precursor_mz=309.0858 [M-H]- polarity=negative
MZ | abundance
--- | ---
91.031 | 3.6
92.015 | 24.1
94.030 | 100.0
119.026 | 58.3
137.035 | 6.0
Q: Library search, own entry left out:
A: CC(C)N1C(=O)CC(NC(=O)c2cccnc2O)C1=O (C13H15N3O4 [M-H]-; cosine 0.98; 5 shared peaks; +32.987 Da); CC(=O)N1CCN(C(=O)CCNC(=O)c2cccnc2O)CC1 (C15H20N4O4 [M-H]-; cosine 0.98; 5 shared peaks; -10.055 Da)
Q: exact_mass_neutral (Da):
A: 310.0929
Q: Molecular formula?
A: C15H13F3N2O2
Q: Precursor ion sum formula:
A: C15H12F3N2O2-
Q: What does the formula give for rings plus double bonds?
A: 9
Q: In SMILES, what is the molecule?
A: O=C(NCCc1ccc(C(F)(F)F)cc1)c1cccnc1O
Q: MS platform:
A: Bruker timsTOF Pro 2
Q: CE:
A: 60 eV
Q: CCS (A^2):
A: 170.4
